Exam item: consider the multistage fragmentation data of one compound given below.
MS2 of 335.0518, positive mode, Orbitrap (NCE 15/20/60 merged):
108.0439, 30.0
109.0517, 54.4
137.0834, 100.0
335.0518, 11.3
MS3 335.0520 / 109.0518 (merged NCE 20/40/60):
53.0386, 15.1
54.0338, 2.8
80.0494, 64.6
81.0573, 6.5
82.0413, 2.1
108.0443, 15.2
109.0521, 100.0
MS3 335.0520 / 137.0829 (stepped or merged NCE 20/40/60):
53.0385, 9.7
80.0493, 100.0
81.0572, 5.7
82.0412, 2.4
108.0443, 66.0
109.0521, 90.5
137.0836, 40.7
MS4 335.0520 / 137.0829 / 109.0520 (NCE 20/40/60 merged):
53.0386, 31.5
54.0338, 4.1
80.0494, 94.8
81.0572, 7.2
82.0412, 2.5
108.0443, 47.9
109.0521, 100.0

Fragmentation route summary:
C15H15N2O3S2+, minus C9H8NO2S2 gives C6H7NO+
C15H15N2O3S2+, minus C7H4NO2S2 gives C8H11NO+, minus C2H4 gives C6H7NO+
1. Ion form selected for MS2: [M+H]+
2. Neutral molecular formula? C15H14N2O3S2
3. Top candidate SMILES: CCOc1ccc(NS(=O)(=O)c2ccc3ncsc3c2)cc1
